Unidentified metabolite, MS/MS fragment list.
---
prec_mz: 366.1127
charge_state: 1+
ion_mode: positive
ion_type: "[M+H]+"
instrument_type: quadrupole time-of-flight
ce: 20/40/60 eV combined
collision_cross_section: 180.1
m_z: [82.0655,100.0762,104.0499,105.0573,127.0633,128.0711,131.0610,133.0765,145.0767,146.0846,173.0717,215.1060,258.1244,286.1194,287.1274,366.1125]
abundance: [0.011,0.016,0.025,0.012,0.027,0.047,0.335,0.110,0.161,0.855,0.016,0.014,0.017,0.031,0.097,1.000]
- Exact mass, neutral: 365.1045
- What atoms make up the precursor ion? C16H20N3O5S+
- Product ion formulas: 146.0846 C9H10N2+, 145.0767 C9H9N2+, 131.0610 C8H7N2+
- What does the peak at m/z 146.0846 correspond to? C9H10N2+
- Seeing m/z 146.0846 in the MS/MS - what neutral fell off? C7H10NO5S
- Write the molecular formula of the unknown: C16H19N3O5S
- Rings/DBs: 9
- Which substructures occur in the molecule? carboxylic acid, amide, sulfone, benzene ring, pyrrolidine, imidazole
- Canonical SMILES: CS(=O)(=O)Cc1nc2ccccc2n1CC(=O)N1CCCC1C(=O)O
- State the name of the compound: 1-{2-[2-(methanesulfonylmethyl)-1H-1,3-benzodiazol-1-yl]acetyl}pyrrolidine-2-carboxylic acid
